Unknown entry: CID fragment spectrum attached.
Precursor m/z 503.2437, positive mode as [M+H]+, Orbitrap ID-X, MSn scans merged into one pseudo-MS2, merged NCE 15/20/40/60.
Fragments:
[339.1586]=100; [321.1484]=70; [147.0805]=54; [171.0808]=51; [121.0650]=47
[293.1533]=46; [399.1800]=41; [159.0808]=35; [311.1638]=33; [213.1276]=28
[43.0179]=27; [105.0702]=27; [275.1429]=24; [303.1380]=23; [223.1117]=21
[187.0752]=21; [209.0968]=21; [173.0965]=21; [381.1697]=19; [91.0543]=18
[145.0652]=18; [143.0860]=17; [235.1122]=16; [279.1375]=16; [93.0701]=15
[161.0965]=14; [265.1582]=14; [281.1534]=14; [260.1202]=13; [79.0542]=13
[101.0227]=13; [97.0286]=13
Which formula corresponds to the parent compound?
C28H35FO7
Top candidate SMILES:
CC(=O)OCC(=O)C12OC3(CCCC3)OC1CC1C3CCC4=CC(=O)C=CC4(C)C3(F)C(O)CC12C
Annotated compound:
amcinonide
